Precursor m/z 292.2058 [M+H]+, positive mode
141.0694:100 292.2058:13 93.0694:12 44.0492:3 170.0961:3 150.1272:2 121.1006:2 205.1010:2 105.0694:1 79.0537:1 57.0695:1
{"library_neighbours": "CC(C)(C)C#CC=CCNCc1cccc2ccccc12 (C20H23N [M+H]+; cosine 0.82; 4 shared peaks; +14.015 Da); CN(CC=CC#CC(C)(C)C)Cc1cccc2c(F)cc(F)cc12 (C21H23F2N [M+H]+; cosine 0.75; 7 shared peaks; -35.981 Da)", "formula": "C21H25N", "class": "Naphthalenes", "smiles": "CN(CC=CC#CC(C)(C)C)Cc1cccc2ccccc12", "name": "terbinafine", "instrument": "Orbitrap ID-X", "collision_energy": "NCE 20%"}
